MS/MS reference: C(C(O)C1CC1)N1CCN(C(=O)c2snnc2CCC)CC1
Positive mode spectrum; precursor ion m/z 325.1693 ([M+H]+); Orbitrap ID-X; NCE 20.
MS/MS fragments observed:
169.1337	100	C9H17N2O+
151.1230	31	C9H15N2+
279.1530	30
127.0212	25
196.0792	14
297.1634	13
168.0843	10
153.1387	9	C9H17N2+
197.1287	3	C10H17N2O2+
134.0965	3	C9H12N+
237.1964	2
83.0604	2	C4H7N2+
219.1859	2
97.0760	2	C5H9N2+
